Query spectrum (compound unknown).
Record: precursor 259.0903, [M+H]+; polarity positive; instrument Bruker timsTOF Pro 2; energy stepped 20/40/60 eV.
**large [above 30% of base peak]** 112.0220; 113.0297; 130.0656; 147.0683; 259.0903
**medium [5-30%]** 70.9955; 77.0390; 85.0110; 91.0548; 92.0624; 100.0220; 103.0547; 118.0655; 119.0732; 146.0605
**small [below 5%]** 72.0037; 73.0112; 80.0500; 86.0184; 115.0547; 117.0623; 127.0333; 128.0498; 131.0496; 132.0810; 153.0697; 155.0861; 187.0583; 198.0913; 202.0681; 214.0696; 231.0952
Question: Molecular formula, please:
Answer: C14H14N2OS
Question: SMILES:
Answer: Cc1ncsc1CNC(=O)C1Cc2ccccc21
